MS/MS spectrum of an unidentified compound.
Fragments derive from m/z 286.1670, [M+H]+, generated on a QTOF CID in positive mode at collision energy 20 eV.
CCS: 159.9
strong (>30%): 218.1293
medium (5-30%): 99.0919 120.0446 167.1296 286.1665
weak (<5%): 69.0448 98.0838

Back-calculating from [M+H]+, 286.1670 - 1.0073 yields a neutral mass of 285.1597 Da.
Candidates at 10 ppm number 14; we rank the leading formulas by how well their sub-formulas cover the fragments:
C15H19N5O +2.7 ppm, 100%
C10H19F4N5 +7.2 ppm, 77%
C12H20FN5O2 -1.3 ppm, 33%
Fragment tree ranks C15H19N5O first (+2.7 ppm, RDBE 9).
Identify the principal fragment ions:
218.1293 C12H16N3O+, loss of C3H4N2
167.1296 C8H15N4+, loss of C7H5NO
120.0446 C7H6NO+, loss of C8H14N4
99.0919 C5H11N2+, loss of C10H9N3O
69.0448 C3H5N2+, loss of C12H15N3O
Fragment-to-structure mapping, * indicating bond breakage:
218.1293 *C1CN(C(=O)Cc2cccnc2)CCN1C
167.1296 *N1CCN(C)C(c2ncc[nH]2)C1
120.0446 *C(=O)Cc1cccnc1
99.0919 *C1CN(*)CCN1C
Best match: CN1CCN(C(=O)Cc2cccnc2)CC1c1ncc[nH]1 [C15H19N5O]
